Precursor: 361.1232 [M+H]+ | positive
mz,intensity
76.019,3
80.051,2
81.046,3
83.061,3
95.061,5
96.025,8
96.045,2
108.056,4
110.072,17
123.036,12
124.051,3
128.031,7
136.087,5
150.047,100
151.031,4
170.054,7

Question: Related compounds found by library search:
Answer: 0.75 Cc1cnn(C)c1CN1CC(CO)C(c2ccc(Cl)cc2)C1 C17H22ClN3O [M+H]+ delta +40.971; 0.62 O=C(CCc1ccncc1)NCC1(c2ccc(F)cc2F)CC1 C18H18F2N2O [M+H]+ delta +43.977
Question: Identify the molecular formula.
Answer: C16H14F2N6O2
Question: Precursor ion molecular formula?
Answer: C16H15F2N6O2+
Question: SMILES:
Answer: Cn1cc(N2CC(c3nc(-c4ccc(C(F)F)nc4)no3)CC2=O)cn1
Question: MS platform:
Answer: Bruker timsTOF Pro 2
Question: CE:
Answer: 60 eV
